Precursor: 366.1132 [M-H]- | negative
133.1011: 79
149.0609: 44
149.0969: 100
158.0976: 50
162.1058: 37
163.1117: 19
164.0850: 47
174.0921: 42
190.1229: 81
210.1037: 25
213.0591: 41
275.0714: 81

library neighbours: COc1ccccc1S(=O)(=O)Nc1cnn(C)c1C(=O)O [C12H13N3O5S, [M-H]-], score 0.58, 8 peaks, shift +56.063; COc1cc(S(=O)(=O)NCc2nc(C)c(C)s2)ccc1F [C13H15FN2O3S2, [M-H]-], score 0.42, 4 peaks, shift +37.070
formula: C16H21N3O5S
precursor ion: C16H20N3O5S-
fragments: 213.0591 C10H13O3S-; 163.1117 C11H15O-; 149.0969 C10H13O-; 133.1011 C10H13-
smiles: COc1ccc(C(C)(C)C)cc1S(=O)(=O)Nc1cnn(C)c1C(=O)O
name: 4-(5-tert-butyl-2-methoxybenzenesulfonamido)-1-methyl-1H-pyrazole-5-carboxylic acid
instrument: Bruker timsTOF Pro 2
collision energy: 60 eV
ccs: 191.3
